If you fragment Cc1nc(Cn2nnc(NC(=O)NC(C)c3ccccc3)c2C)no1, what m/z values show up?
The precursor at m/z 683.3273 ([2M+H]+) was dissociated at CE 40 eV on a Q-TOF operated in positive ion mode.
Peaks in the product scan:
Mz: [238.1059]
intensity: [100]
annotation: ["C8H12N7O2+"]
